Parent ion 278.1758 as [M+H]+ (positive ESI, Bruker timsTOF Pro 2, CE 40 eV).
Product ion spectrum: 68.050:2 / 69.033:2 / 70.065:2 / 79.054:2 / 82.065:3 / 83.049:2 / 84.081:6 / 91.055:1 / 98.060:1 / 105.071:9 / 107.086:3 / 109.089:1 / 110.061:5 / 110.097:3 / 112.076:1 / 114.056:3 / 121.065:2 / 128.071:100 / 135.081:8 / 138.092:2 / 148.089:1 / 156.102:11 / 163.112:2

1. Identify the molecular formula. C16H23NO3
2. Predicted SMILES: Cc1ccc(C)c(OCCCN2CCC(C(=O)O)C2)c1
3. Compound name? 1-[3-(2,5-dimethylphenoxy)propyl]pyrrolidine-3-carboxylic acid
